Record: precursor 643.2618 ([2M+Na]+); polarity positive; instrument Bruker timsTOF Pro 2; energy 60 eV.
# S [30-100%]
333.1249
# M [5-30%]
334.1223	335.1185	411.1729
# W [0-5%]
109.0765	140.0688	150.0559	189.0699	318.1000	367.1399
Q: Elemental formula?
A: C15H22N2O3S
Q: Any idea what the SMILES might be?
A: C1CCCc2c1noc2C(=O)NC1CC(OCC)C1SC
